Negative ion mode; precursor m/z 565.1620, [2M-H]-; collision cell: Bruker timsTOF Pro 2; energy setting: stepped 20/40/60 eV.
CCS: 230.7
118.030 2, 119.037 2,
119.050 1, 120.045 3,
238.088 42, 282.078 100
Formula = C16H13NO4
Fragments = 282.078 C16H12NO4-, 238.088 C15H12NO2-, 120.045 C7H6NO-
Smiles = O=C(O)c1cccc(C(=O)NC2COc3ccccc32)c1
Name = 3-[(2,3-dihydro-1-benzofuran-3-yl)carbamoyl]benzoic acid
